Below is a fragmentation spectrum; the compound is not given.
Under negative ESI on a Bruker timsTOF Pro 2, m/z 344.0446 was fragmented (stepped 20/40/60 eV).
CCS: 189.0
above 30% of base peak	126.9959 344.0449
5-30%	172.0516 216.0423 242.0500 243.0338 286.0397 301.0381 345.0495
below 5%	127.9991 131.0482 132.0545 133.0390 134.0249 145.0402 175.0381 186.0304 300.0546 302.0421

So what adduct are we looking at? [M-H]-
Calculate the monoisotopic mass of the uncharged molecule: 345.0516
Annotated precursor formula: C16H11ClN3O4-
Dominant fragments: 300.0546 C15H11ClN3O2-; 216.0423 C10H6N3O3-; 186.0304 C9H4N3O2-; 172.0516 C9H6N3O-; 126.9959 C6H4ClO-
Give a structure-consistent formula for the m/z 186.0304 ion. C9H4N3O2-
Anyone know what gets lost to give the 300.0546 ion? CO2
Formula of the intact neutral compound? C16H12ClN3O4
What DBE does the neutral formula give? 12
Contained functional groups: amide; benzene ring; aryl chloride
SMILES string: c1ccc(NC(=O)COc2ccc(Cl)cc2)cc1-c1noc(=O)[nH]1
